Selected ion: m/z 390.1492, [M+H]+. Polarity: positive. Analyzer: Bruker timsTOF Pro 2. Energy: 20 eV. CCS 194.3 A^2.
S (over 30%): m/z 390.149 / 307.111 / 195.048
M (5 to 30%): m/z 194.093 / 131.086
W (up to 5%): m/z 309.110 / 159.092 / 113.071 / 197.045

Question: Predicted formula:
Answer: C19H23N3O4S
Question: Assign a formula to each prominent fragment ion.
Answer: 307.111 C15H19N2O3S+; 195.048 C10H11O2S+; 194.093 C9H12N3O2+; 131.086 C10H11+
Question: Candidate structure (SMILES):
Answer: Cc1cc(C(=O)N2CCN(S(=O)(=O)c3ccc4c(c3)CCCC4)CC2)no1
